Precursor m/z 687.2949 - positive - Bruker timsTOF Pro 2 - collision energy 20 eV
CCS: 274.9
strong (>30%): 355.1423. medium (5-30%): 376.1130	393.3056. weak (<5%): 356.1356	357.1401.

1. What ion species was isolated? [2M+Na]+
2. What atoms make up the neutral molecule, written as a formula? C21H20N2O2
3. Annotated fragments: 355.1423 C21H20N2NaO2+
